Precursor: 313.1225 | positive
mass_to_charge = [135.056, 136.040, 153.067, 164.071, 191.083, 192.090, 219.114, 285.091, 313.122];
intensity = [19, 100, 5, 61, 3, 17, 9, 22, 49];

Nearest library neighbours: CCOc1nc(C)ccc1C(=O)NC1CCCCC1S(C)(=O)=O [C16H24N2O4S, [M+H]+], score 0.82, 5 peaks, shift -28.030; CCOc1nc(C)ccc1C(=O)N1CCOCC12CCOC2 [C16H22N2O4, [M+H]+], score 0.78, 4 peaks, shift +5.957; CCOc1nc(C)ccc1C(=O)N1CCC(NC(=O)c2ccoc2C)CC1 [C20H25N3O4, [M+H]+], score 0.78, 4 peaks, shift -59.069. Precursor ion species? [M+H]+. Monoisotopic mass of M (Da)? 312.1144. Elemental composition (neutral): C14H20N2O4S. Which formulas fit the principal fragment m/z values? 285.091 C12H17N2O4S+, 219.114 C12H15N2O2+, 192.090 C10H12N2O2+, 164.071 C9H10NO2+, 153.067 C7H9N2O2+, 136.040 C7H6NO2+, 135.056 C7H7N2O+. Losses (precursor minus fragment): C2H4 (ethylene) to 285.091. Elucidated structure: CCOc1nc(C)ccc1C(=O)NC1(C)CCS(=O)(=O)C1. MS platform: Bruker timsTOF Pro 2. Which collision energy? 20 eV. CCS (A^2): 172.1.
